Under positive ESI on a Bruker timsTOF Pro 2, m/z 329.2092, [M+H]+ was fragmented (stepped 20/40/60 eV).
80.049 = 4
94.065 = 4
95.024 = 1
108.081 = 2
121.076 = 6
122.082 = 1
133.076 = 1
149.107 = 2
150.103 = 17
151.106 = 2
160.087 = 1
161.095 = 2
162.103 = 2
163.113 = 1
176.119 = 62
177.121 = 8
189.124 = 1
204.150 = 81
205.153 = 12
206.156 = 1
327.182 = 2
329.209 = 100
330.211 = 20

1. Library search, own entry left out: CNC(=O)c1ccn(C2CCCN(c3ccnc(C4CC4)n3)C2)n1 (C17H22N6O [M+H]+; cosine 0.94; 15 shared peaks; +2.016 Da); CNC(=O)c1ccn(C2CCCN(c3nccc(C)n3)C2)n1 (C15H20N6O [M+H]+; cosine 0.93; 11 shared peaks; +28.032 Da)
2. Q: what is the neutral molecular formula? C17H24N6O
3. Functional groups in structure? amide, piperidine, pyrazole, pyrimidine
4. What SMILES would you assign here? CCc1nc(C)cc(N2CCCC(n3ccc(C(=O)NC)n3)C2)n1
